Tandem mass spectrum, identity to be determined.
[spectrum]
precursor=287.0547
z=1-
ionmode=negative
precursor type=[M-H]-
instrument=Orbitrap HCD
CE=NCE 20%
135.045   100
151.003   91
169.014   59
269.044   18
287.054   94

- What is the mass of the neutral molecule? 288.0634
- Fragment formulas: 269.044 C15H9O5-, 151.003 C7H3O4-, 135.045 C8H7O2-
- What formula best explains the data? C15H12O6
- What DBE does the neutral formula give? 10
- Natural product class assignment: Shikimates and Phenylpropanoids > Flavonoids
- Common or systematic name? Okanin
- What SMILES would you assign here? c1cc(C(=O)C=Cc2ccc(O)c(O)c2)c(O)c(O)c1O
- List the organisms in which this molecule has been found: Cacia confusa, Acacia confusa, Bidens pilosa and others
